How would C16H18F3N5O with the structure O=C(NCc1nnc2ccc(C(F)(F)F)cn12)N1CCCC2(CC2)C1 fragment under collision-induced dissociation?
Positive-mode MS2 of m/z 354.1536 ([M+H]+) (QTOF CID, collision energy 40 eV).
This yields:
m/z:243.049 | rel:100 | label:C9H6F3N4O+; m/z:200.044 | rel:33 | label:C8H5F3N3+; m/z:188.044 | rel:14 | label:C7H5F3N3+; m/z:95.087 | rel:10 | label:C7H11+; m/z:138.092 | rel:6 | label:C8H12NO+; m/z:112.113 | rel:5 | label:C7H14N+; m/z:110.097 | rel:2 | label:C7H12N+
Ion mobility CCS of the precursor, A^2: 181.4
